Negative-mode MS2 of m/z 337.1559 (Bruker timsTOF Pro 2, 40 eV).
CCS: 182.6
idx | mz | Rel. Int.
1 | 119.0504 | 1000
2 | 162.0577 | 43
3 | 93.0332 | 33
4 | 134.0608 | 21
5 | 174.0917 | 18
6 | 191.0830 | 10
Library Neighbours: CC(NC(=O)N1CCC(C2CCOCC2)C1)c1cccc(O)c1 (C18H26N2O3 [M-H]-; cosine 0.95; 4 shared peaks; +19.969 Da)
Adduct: [M-H]-
Formula: C20H22N2O3
Precursor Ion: C20H21N2O3-
Groups: phenol; urea; benzene ring; pyrrolidine
Smiles: CC(NC(=O)N1CCC2(C1)OCc1ccccc12)c1cccc(O)c1
